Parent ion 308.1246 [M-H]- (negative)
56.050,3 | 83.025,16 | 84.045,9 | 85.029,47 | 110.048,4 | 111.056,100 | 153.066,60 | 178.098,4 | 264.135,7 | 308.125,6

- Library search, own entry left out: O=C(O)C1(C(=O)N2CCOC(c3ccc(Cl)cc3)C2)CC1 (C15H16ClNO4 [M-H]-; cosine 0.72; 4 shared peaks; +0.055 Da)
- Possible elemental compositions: C14H19N3O5 (-1.9 ppm), C9H19F4N3O4 (+2.3 ppm), C20H17F2N (-3.3 ppm), C15H23N3S2 (-4.7 ppm); 13 CHNOPSFCl formulas within 5 ppm
- What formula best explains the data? C14H19N3O5
- Annotated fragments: 153.066 C7H9N2O2-, 111.056 C5H7N2O-, 85.029 C4H5O2-, 84.045 C4H6NO-, 83.025 C3H3N2O-
- Which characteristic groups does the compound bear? carboxylic acid; amide; morpholine
- Give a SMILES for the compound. CC(C)c1nc(C2CN(C(=O)C3(C(=O)O)CC3)CCO2)no1
- Instrument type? Orbitrap ID-X
- Energy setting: NCE 20%
